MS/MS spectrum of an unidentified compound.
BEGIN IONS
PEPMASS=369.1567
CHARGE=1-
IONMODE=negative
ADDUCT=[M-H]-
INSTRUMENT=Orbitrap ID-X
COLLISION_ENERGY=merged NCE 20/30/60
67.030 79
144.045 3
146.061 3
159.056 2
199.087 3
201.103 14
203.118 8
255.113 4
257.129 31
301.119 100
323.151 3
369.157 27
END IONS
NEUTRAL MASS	370.1641
PRECURSOR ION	C19H21N4O4-
FRAGMENTS	323.151 C18H19N4O2-; 301.119 C16H17N2O4-; 257.129 C15H17N2O2-; 255.113 C15H15N2O2-; 203.118 C12H15N2O-; 201.103 C12H13N2O-; 67.030 C3H3N2-
NEUTRAL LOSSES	CH2O2 (formic acid (or H2O + CO)) to 323.151
FORMULA	C19H22N4O4
RDBE	11
GROUPS	carboxylic acid, amide, benzene ring, piperidine, imidazole
SMILES	O=C(CCn1ccnc1)Nc1cccc(C(=O)N2CCCCC2C(=O)O)c1
